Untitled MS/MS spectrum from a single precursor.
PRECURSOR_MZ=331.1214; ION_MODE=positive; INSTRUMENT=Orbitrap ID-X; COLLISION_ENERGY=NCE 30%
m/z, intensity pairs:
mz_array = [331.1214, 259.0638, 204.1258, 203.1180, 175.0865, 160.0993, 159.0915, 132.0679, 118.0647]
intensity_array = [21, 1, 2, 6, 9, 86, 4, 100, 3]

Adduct [M+H]+ -> M = 331.1214 - 1.0073 = 330.1141 Da
How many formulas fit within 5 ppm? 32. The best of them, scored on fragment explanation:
C11H19ClN8S -0.2 ppm, 100%
C18H19ClN2O2 +1.9 ppm, 100%
C13H20Cl2N6 +4.5 ppm, 100%
Peak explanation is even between C18H19ClN2O2 and C13H20Cl2N6. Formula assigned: C18H19ClN2O2 (+1.9 ppm, RDBE 10).
Sub-formulas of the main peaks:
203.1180 C12H15N2O+, loss of C6H5ClO
175.0865 C10H11N2O+, loss of C8H9ClO
160.0993 C10H12N2+, loss of C8H8ClO2
159.0915 C10H11N2+, loss of C8H9ClO2
132.0679 C8H8N2+, loss of C10H12ClO2
All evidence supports C18H19ClN2O2 with the connectivity c1(OCc2nc3ccccc3n2CCOCC)ccc(Cl)cc1.
